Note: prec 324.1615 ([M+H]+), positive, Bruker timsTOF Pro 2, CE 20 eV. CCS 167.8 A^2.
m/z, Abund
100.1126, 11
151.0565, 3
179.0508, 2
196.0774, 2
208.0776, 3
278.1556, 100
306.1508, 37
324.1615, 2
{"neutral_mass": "323.1533", "formula": "C17H22FNO4", "smiles": "CCC(CC)(CNC(=O)C1COc2cc(F)ccc2C1)C(=O)O"}
